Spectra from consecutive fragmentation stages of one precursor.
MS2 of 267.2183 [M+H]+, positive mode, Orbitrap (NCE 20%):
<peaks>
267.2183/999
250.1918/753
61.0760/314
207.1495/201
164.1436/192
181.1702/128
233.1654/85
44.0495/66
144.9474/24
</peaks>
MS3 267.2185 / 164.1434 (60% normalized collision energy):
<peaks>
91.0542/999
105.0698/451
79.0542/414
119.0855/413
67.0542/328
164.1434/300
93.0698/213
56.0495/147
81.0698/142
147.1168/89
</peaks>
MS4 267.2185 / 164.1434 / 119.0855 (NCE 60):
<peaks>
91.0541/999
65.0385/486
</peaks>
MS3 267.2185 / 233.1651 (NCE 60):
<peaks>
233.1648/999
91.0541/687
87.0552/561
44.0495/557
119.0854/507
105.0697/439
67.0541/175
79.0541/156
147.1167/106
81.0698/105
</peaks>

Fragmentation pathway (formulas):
C14H27N4O+, minus C3H9N3O gives C11H18N+, minus C2H7N gives C9H11+
C14H27N4O+, minus H6N2 gives C14H21N2O+
Q: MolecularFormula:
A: C14H26N4O
Q: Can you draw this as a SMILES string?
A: NCCNC(=O)NCC1(N)C2CC3CC(C2)CC1C3
